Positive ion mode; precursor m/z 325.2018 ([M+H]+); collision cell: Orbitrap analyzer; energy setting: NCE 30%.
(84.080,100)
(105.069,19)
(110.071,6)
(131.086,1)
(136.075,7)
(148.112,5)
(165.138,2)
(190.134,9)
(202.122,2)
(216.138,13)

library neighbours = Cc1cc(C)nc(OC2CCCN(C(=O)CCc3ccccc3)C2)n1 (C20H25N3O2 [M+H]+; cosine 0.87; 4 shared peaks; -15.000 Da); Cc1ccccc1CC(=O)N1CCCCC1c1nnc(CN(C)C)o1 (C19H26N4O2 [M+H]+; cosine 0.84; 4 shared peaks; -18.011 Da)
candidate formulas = C11H28N6O3S (+0.5 ppm), C15H29FO6 (-0.9 ppm), C19H24N4O (-1.5 ppm), C16H33FOS2 (-3.6 ppm); 11 CHNOPSFCl formulas within 5 ppm
formula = C19H24N4O
precursor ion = C19H25N4O+
smiles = CC=Cc1cn(C2CN(C(=O)C(C)c3ccccc3)CC2C)nn1
